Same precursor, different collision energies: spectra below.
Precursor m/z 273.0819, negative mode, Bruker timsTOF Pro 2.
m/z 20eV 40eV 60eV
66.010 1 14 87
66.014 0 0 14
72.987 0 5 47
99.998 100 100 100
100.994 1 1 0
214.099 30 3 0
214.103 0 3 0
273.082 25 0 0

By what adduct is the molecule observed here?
[M-H]-
Chemical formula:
C13H14N4OS
Tentative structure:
O=C(NCC1(c2ccccc2)CC1)Nc1nncs1
